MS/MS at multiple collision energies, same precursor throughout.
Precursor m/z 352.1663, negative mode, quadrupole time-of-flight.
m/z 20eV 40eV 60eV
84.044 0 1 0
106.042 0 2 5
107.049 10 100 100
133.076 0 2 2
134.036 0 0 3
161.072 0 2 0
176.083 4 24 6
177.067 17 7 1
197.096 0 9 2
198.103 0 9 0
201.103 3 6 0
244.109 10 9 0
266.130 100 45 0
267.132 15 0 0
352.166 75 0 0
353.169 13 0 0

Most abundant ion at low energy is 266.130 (C16H16N3O-); at high energy it is 107.049 (C7H7O-).
1. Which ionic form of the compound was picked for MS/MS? [M-H]-
2. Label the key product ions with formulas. 266.130 C16H16N3O-; 177.067 C9H9N2O2-; 176.083 C9H10N3O-; 107.049 C7H7O-
3. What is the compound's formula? C20H23N3O3
4. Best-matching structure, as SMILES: CCC(Oc1ccccc1C)C(=O)Nc1ccc(NC(=O)C2CC2)nc1
